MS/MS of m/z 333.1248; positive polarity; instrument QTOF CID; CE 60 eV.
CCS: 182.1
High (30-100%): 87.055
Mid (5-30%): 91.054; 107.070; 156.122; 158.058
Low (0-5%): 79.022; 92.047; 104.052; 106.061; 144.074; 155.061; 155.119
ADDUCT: [M+Na]+
FORMULA: C15H22N2O3S
SMILES: C1CCC(NC(=O)NCCS(=O)(=O)Cc2ccccc2)C1
NAME: 3-cyclopentyl-1-(2-phenylmethanesulfonylethyl)urea
